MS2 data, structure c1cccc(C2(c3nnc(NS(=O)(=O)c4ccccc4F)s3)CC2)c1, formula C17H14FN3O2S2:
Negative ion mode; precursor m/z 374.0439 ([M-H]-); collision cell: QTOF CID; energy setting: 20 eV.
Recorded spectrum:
132.0332 5 / 179.9995 8 / 198.9978 18 / 211.9715 53 / 263.0640 7 / 290.0751 8 / 354.0368 27 (C17H12N3O2S2-) / 374.0434 100 (C17H13FN3O2S2-)
CCS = 186.4
